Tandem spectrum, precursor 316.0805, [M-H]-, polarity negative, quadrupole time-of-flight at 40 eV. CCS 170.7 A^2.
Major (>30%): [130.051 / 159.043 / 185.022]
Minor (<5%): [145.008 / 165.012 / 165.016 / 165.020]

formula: C14H14F3NO4
smiles: C(C(=O)N1CCOCC1C(=O)O)c1cccc(C(F)(F)F)c1
